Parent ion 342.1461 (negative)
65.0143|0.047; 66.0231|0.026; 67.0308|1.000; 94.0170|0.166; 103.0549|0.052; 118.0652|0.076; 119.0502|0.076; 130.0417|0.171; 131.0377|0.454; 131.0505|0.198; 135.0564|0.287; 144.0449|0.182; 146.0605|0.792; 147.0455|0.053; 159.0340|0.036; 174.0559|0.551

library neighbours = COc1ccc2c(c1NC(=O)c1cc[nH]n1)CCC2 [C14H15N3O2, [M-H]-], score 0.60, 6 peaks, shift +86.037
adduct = [M-H]-
candidate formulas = C9H23FN7O4P (+0.2 ppm), C18H21N3O4 (+0.5 ppm), C15H25N3O4S (-9.3 ppm); 51 CHNOPSFCl formulas within 10 ppm
formula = C18H21N3O4
rdbe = 10
smiles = COc1ccc(C(=O)O)c2c1CN(C(=O)CC(C)n1cccn1)CC2
instrument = Bruker timsTOF Pro 2
collision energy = 60 eV
ccs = 188.5
